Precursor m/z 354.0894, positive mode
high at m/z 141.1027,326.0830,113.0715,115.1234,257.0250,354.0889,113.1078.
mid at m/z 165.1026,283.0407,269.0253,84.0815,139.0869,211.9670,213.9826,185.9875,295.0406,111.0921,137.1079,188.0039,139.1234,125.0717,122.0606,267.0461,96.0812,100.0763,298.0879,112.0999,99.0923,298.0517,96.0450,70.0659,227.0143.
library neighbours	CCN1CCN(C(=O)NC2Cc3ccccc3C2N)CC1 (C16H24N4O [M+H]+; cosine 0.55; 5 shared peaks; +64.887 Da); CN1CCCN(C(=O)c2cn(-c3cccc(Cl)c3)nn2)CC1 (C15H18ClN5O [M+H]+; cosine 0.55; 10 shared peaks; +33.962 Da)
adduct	[M+H]+
formula	C15H17Cl2N5O
groups	amide; tertiary amine; benzene ring; aryl chloride
smiles	CN1CCCN(C(=O)c2cnnn2-c2c(Cl)cccc2Cl)CC1
instrument	Bruker timsTOF Pro 2
collision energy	20 eV
ccs	174.3
